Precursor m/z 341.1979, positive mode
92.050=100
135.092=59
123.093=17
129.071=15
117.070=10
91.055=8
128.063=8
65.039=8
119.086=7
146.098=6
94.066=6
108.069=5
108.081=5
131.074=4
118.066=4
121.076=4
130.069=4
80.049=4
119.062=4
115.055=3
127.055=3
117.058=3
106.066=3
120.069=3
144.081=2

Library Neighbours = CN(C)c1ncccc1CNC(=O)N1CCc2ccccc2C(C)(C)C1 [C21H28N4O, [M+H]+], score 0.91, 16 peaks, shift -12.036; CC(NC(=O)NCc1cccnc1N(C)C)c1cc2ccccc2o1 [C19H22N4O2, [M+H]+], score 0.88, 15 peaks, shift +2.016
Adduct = [M+H]+
Candidate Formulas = C11H26ClFN8O (+1.2 ppm), C19H24N4O2 (+2.1 ppm), C17H29N2O3P (-2.8 ppm), C16H28N4O2S (-7.9 ppm); 39 CHNOPSFCl formulas within 10 ppm
Formula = C19H24N4O2
Fragments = 135.092 C8H11N2+, 129.071 C10H9+, 123.093 C7H11N2+, 117.070 C9H9+, 92.050 C6H6N+
Smiles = CN(C)c1ncccc1CNC(=O)N1CCc2ccccc2C1CO
Instrument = Bruker timsTOF Pro 2
Collision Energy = 60 eV
Ccs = 183.6
